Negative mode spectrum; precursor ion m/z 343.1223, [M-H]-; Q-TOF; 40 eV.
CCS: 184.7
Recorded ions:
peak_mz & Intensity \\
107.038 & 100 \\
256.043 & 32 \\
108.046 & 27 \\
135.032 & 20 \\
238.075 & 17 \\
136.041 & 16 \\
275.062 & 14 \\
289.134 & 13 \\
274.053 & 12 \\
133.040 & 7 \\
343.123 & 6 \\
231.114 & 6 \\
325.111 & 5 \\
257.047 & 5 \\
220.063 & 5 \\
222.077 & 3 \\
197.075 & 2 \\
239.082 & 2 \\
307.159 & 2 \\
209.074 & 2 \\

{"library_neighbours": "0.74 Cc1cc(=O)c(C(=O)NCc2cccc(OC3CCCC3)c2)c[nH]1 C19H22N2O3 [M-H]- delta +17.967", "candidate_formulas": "C19H21ClN2O2 (+1.2 ppm), C9H19ClF2N8O2 (+2.4 ppm), C18H26Cl2O2 (-4.1 ppm), C14H27ClFO4P (-6.9 ppm); 70 CHNOPSFCl formulas within 10 ppm", "formula": "C19H21ClN2O2", "fragments": "325.111 C19H18ClN2O-, 289.134 C19H17N2O-, 274.053 C14H11ClN2O2-, 238.075 C14H10N2O2-, 231.114 C13H15N2O2-, 136.041 C7H6NO2-, 133.040 C7H5N2O-, 108.046 C6H6NO-", "neutral_losses": "H2O (water) to 325.111", "smiles": "Cc1cc(=O)c(C(=O)N(Cc2ccccc2Cl)C2CCCC2)c[nH]1"}
